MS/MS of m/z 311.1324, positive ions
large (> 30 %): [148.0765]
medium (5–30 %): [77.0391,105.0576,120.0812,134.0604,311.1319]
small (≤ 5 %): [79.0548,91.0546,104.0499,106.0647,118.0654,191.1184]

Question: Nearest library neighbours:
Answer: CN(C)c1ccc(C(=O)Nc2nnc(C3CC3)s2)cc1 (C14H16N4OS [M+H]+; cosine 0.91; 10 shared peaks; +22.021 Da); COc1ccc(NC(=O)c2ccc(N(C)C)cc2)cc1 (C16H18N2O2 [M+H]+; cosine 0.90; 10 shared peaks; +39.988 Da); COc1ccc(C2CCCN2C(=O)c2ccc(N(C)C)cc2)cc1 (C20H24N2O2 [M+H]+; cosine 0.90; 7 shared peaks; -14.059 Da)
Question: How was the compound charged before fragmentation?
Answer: [M+H]+
Question: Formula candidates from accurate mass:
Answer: C11H17F3N4O3 (-0.5 ppm), C15H20FN2O2P (+1.6 ppm), C14H16F2N4O2 (+3.2 ppm), C8H19ClN8O3 (-5.6 ppm); 38 CHNOPSFCl formulas within 10 ppm
Question: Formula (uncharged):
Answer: C14H16F2N4O2
Question: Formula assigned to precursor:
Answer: C14H17F2N4O2+
Question: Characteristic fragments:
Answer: 77.0391 = phenyl
Question: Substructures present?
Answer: amide; aniline nitrogen; benzene ring
Question: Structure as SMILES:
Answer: CC(NC(=O)c1ccc(N(C)C)cc1)c1noc(C(F)F)n1
Question: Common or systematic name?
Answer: N-{1-[5-(difluoromethyl)-1,2,4-oxadiazol-3-yl]ethyl}-4-(dimethylamino)benzamide
Question: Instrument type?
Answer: Bruker timsTOF Pro 2
Question: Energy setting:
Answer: 20/40/60 eV combined
Question: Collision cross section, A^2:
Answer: 171.5
